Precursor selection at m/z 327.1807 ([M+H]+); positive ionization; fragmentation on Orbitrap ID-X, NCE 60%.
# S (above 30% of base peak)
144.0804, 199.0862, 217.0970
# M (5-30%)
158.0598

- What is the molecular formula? C18H22N4O2
- Note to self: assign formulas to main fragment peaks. 199.0862 C12H11N2O+
- Determine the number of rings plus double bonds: 10
- Suggested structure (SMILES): Cc1cccc(-c2nc(C(=O)N3CC(=O)N(C)C(C)C3)c(C)[nH]2)c1
